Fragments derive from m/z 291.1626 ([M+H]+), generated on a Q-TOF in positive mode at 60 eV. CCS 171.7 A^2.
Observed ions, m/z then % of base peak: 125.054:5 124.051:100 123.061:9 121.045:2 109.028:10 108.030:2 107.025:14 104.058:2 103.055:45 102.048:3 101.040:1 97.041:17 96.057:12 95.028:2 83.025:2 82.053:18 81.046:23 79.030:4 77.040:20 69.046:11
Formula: C15H19FN4O
Smiles: O=C(Nc1cnn(C)c1)N(CC)C(C)c1ccc(F)cc1
